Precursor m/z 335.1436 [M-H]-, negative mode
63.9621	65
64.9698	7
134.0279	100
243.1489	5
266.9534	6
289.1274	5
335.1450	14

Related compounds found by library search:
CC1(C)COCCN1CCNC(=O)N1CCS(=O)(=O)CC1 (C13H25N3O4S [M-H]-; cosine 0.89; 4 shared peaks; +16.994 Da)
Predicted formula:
C17H24N2O3S
Ring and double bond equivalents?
7
In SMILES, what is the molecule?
c1ccccc1C(NC(=O)N1CCS(=O)(=O)CC1)C1CCCC1
Which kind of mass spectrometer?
Orbitrap ID-X
CE:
stepped or merged NCE 15/20/30/60
